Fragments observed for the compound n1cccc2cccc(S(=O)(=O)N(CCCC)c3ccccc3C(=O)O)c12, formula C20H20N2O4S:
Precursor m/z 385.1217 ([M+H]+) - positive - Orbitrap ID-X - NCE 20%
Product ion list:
strong (>30%): 385.1210 193.1096
medium (5-30%): 150.0547 367.1102 341.1312 176.1069
weak (<5%): 149.1197 192.1016 175.0990 192.0112 178.0318 210.0218
